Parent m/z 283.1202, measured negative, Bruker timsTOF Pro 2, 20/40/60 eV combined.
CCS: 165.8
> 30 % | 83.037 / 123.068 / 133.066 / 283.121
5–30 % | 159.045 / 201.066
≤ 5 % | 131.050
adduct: [M-H]-
formula: C15H16N4O2
smiles: O=C(Nc1nncn1C1CC1)C1CCOc2ccccc21
